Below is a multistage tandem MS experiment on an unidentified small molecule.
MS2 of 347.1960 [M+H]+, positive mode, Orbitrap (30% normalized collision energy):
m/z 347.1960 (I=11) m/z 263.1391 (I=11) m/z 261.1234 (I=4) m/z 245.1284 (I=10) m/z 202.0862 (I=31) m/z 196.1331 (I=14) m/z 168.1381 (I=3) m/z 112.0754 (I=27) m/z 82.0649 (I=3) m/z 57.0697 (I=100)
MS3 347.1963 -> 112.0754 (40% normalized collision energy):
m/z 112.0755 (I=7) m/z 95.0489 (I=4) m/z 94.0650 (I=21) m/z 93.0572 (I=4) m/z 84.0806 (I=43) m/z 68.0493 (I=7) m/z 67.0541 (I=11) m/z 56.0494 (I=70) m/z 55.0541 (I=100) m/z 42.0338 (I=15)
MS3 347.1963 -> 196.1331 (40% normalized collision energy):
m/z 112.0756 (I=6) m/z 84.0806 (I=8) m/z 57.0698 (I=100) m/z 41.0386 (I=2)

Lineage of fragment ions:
C19H27N2O4+ -(C13H17NO3)-> C6H10NO+
C19H27N2O4+ -(C8H9NO2)-> C11H18NO2+
Q: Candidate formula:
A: C19H26N2O4
Q: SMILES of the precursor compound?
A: CC(C)(C)C(=O)N1CCC(C(=O)Nc2ccc3c(c2)OCCO3)CC1
